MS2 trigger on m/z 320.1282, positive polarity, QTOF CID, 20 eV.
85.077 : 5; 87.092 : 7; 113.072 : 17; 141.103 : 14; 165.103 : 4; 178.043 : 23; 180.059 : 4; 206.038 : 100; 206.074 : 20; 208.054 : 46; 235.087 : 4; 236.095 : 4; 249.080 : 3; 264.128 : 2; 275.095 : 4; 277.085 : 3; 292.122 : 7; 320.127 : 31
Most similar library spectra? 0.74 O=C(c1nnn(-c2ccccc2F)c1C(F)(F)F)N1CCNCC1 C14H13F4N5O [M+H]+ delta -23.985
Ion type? [M+H]+
Formula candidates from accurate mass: C10H15F2N7O3 (+1.5 ppm), C15H18ClN5O (+2.9 ppm), C10H23F2N3O2S2 (+3.0 ppm), C18H14FN5 (-7.5 ppm), C12H24ClF2NO2S (+7.8 ppm); 48 CHNOPSFCl formulas within 10 ppm
Give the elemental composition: C15H18ClN5O
Major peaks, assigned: 113.072 C5H9N2O+, 87.092 C4H11N2+, 85.077 C4H9N2+
Which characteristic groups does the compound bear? amide; secondary amine; benzene ring; piperazine; aryl chloride
Structure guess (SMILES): c1(C(=O)N2CCNCC2)nnn(-c2cccc(Cl)c2)c1CC
What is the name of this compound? 1-[1-(3-chlorophenyl)-5-ethyl-1H-1,2,3-triazole-4-carbonyl]piperazine
